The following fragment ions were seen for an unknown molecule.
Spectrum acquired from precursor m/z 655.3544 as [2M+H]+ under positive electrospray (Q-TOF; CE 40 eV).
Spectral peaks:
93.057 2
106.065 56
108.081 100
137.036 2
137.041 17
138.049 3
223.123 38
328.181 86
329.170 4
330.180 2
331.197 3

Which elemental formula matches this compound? C19H22FN3O. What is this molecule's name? 1-(4-fluoro-3-methylbenzoyl)-4-[1-(pyridin-3-yl)ethyl]piperazine. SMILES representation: Cc1cc(C(=O)N2CCN(C(C)c3cccnc3)CC2)ccc1F.
